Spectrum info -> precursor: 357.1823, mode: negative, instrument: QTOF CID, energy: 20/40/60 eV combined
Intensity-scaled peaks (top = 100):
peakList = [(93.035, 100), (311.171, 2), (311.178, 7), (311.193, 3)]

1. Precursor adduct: [M+HCOO]-
2. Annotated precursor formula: C20H25N2O4-
3. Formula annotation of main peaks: 311.178 C19H23N2O2-, 93.035 C6H5O-
4. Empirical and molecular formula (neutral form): C19H24N2O2
5. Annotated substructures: urea, benzene ring
6. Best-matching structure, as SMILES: CC(CCc1ccccc1)NC(=O)NCCOc1ccccc1
